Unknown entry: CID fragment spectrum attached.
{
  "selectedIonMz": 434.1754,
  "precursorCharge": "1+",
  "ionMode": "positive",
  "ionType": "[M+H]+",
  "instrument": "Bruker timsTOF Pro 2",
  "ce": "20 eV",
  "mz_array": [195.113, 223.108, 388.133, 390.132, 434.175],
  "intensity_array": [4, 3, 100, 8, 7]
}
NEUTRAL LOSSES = C2H6O (ethanol) to 388.133
FORMULA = C21H27N3O5S
GROUPS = ester, amide, imide, urea, thiophene
SMILES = CCOC(=O)c1c(NC(=O)CN2C(=O)NC3(CCC(C)CC3)C2=O)sc2c1CCC2
